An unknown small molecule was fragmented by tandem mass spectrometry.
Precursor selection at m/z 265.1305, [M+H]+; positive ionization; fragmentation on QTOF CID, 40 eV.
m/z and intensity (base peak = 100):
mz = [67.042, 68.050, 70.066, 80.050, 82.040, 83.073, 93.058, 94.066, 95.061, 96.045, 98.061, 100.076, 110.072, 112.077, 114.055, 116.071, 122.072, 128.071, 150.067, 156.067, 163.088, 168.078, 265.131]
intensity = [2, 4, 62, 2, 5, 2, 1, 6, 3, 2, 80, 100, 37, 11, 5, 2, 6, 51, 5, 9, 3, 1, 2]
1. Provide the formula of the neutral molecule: C12H16N4O3
2. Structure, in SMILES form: O=C(O)C1CCCN1C(=O)Cn1cc(C2CC2)nn1
